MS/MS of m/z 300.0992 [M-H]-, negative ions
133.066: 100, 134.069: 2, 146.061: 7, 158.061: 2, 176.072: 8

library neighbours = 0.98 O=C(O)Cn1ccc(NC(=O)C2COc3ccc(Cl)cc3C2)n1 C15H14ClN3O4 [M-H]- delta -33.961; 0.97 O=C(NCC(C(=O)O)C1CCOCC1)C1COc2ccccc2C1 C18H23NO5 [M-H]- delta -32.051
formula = C15H15N3O4
fragments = 176.072 C10H10NO2-; 146.061 C9H8NO-; 133.066 C9H9O-
name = 2-[3-(3,4-dihydro-2H-1-benzopyran-3-amido)-1H-pyrazol-1-yl]acetic acid
smiles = O=C(O)Cn1ccc(NC(=O)C2COc3ccccc3C2)n1
instrument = Bruker timsTOF Pro 2
collision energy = 40 eV
ccs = 177.1
